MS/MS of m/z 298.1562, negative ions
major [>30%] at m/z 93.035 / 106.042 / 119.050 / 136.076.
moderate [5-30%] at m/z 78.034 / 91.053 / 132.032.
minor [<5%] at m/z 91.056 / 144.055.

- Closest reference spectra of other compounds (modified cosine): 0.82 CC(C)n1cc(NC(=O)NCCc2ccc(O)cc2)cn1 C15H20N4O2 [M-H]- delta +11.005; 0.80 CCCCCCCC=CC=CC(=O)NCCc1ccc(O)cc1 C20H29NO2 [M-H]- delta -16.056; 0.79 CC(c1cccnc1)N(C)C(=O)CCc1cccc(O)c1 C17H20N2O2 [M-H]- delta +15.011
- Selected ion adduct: [M-H]-
- Candidate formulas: C17H21N3O2 (+0.3 ppm), C16H26ClNO2 (-5.8 ppm), C13H17N9 (+9.3 ppm), C9H22FN5O5 (+10.0 ppm); 24 CHNOPSFCl formulas within 10 ppm
- Which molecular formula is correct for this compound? C17H21N3O2
- How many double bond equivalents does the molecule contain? 9
- Structural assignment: CCC(NC(=O)NCCc1ccc(O)cc1)c1ccncc1
- Which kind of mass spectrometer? Bruker timsTOF Pro 2
- Collision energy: 60 eV
- CCS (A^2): 170.7
